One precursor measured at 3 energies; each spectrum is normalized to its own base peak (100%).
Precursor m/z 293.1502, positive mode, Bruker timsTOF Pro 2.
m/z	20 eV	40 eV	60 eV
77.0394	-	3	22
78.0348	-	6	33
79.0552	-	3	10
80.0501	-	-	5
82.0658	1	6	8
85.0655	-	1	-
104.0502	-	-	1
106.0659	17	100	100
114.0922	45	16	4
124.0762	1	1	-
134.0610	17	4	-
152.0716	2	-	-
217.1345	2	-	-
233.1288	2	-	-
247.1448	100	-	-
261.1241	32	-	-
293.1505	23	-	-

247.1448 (C14H19N2O2+) is most intense at low collision energy but is overtaken by 106.0659 (C7H8N+) at high collision energy.
- Ionized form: [M+H]+
- Fragment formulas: 261.1241 C14H17N2O3+; 247.1448 C14H19N2O2+; 134.0610 C8H8NO+; 114.0922 C6H12NO+; 106.0659 C7H8N+; 78.0348 C5H4N+; 77.0394 C6H5+
- What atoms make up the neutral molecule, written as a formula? C15H20N2O4
- 2D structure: CCc1cccnc1C(=O)N1CCCC1(COC)C(=O)O
- Record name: 1-(3-ethylpyridine-2-carbonyl)-2-(methoxymethyl)pyrrolidine-2-carboxylic acid
